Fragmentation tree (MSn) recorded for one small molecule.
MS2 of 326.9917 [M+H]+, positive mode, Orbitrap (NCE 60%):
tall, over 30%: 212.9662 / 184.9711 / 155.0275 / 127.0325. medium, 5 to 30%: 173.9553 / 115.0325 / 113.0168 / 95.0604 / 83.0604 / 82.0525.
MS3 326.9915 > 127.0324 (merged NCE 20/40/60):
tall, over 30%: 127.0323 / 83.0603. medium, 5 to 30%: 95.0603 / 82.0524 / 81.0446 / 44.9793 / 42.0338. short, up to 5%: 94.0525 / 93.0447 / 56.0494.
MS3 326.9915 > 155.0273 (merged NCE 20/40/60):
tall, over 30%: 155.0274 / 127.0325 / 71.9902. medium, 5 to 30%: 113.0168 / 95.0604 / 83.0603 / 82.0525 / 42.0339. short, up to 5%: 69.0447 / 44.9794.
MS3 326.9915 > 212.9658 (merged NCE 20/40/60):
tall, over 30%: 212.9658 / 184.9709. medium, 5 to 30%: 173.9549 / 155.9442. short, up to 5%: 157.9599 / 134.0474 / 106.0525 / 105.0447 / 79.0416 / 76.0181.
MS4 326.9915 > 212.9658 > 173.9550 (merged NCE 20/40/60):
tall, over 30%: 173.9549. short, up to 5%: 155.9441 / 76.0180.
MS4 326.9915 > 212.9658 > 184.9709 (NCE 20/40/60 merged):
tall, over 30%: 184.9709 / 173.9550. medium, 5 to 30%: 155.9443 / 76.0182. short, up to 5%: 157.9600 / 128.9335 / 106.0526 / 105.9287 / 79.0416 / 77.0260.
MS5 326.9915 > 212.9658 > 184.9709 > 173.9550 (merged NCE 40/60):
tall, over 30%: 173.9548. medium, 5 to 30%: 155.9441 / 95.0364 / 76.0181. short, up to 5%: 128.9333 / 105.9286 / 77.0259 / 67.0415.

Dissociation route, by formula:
C11H12BrN4OS+ -(C6H5BrN2O)-> C5H7N2S+
C11H12BrN4OS+ -(C5H5BrN2)-> C6H7N2OS+
C11H12BrN4OS+ -(C4H6N2S)-> C7H6BrN2O+ -(C2HN)-> C5H5BrNO+
C11H12BrN4OS+ -(C4H6N2S)-> C7H6BrN2O+ -(CO)-> C6H6BrN2+
{"formula": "C11H11BrN4OS", "smiles": "Cn1ccnc1SCC(=O)Nc1ccc(Br)cn1", "name": "N-(5-bromopyridin-2-yl)-2-[(1-methyl-1H-imidazol-2-yl)sulfanyl]acetamide"}
